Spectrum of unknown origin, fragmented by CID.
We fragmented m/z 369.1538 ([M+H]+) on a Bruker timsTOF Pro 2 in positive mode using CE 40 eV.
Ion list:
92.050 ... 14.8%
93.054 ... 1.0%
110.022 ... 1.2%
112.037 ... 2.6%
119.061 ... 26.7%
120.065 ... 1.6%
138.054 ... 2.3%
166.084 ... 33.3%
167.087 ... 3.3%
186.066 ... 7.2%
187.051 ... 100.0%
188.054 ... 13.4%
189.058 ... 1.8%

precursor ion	C17H20F3N4O2+
fragments	187.051 C10H7N2O2+, 186.066 C10H8N3O+, 166.084 C7H11F3N+, 119.061 C7H7N2+, 92.050 C6H6N+
formula	C17H19F3N4O2
rdbe	9
groups	amide, tertiary amine, pyridine, piperidine, pyrimidine, trifluoromethyl
smiles	Cc1ccc2ncc(C(=O)NC3CCCN(CC(F)(F)F)C3)c(=O)n2c1
